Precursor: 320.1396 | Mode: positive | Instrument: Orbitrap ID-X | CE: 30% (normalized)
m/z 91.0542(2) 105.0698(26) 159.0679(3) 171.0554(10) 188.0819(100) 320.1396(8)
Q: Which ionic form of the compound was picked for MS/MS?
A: [M+H]+
Q: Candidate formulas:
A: C10H19FN7O2P (+0.4 ppm), C19H17N3O2 (+0.8 ppm), C13H22ClF4NO (-0.9 ppm); 23 CHNOPSFCl formulas within 5 ppm
Q: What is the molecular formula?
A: C19H17N3O2
Q: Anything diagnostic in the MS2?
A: 91.0542 = benzyl/tropylium
Q: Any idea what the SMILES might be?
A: c1ccc(CCC(=O)NN=Cc2ccc3cccc(O)c3n2)cc1
